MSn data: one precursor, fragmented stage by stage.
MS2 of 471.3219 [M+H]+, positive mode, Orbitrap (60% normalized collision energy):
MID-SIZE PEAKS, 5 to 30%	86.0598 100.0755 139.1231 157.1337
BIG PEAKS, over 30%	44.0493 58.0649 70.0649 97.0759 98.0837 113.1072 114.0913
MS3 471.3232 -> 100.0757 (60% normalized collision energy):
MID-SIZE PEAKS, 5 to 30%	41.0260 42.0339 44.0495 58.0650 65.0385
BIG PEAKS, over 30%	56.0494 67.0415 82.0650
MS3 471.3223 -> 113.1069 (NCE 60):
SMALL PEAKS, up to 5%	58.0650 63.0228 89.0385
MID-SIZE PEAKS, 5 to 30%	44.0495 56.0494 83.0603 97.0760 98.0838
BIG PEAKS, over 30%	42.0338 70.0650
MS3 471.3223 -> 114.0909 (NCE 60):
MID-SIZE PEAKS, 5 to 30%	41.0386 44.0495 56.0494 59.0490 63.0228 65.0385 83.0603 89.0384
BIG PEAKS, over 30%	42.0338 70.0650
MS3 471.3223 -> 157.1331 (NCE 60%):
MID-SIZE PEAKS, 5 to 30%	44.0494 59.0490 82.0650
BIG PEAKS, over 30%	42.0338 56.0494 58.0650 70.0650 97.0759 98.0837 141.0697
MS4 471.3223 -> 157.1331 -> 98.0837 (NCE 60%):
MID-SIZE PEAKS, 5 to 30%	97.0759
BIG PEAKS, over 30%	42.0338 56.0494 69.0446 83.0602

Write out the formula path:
C28H43N2O4+ -(C23H33NO3)-> C5H10NO+
C28H43N2O4+ -(C22H30O4)-> C6H13N2+
C28H43N2O4+ -(C22H31NO3)-> C6H12NO+
C28H43N2O4+ -(C20H26O3)-> C8H17N2O+ -(C3H7O)-> C5H10N2+
Deduce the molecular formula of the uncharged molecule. C28H42N2O4. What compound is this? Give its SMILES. Cc1cc(C)c(OCC(O)CN2CCN(CC(O)COc3c(C)cc(C)cc3C)CC2)c(C)c1.
